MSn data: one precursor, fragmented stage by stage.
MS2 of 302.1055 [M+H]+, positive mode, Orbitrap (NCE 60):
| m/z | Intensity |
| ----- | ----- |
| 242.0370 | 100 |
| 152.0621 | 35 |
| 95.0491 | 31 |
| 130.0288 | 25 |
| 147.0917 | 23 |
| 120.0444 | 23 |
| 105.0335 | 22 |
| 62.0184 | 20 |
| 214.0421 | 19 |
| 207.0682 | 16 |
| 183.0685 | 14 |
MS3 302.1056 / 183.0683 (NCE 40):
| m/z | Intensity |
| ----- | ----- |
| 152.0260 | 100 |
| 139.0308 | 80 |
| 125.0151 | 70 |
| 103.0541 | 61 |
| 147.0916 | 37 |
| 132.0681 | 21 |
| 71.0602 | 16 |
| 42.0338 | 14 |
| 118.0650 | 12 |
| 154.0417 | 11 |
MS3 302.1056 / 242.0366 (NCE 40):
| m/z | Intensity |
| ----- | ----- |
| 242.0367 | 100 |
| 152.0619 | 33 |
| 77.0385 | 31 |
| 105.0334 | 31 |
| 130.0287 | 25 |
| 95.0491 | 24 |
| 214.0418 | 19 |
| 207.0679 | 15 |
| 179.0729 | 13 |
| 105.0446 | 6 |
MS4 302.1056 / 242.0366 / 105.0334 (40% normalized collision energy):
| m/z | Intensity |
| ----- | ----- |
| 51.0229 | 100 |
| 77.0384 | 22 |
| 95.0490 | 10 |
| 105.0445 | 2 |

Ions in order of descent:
C16H17ClN3O+, minus C7H5NO gives C9H12ClN2+
C16H17ClN3O+, minus C2H8N2 gives C14H9ClNO+, minus C7H4ClN gives C7H5O+
FORMULA	C16H16ClN3O
SMILES	CN1C(=O)c2ccccc2NC(c2ccccc2Cl)N1C
